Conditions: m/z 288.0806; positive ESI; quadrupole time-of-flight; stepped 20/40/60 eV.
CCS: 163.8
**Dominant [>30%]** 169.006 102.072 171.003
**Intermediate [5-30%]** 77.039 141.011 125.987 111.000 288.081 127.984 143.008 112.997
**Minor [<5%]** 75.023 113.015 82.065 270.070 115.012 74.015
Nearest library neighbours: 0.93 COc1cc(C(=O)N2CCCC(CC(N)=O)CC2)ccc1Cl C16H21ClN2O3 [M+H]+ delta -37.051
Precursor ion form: [M+H]+
Formulas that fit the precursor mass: C14H10F5N (-0.1 ppm), C6H15ClFN7OS (+0.7 ppm), C13H15ClFNO3 (+3.0 ppm), C11H11F6NO (-4.0 ppm), C7H18N3O5PS (+9.9 ppm); 40 CHNOPSFCl formulas within 10 ppm
Give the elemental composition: C13H15ClFNO3
Major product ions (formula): 141.011 C7H6ClO+, 102.072 C5H9FN+, 77.039 C6H5+
Which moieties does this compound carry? amide; alcohol; methoxy; benzene ring; pyrrolidine; aryl chloride
What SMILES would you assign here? COc1cc(C(=O)N2CC(F)CC2CO)ccc1Cl
